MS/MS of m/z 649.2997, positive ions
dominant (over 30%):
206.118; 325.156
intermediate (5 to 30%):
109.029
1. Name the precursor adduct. [2M+H]+
2. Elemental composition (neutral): C19H20N2O3
3. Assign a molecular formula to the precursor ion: C38H41N4O6+
4. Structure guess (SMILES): N#Cc1cccc(OCc2ccoc2C(=O)N2CCCCCC2)c1
5. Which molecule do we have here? 3-{[2-(azepane-1-carbonyl)furan-3-yl]methoxy}benzonitrile
6. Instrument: Bruker timsTOF Pro 2
7. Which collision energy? stepped 20/40/60 eV
8. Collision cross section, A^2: 242.4
